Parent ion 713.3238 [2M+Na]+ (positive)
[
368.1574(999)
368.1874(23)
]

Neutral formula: C18H23N3O4
Which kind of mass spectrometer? Bruker timsTOF Pro 2
Energy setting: 60 eV
Collision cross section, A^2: 244.9
